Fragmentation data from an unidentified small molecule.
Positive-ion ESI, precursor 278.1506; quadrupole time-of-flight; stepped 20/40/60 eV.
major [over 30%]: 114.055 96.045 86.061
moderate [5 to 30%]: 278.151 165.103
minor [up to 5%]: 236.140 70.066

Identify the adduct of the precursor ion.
[M+H]+
Anyone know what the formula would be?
C14H19N3O3
Give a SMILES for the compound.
CC(=O)N(C)CC(=O)N1CCC(Oc2ccncc2)C1
Identify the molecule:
N-methyl-N-{2-oxo-2-[(3R)-3-(pyridin-4-yloxy)pyrrolidin-1-yl]ethyl}acetamide
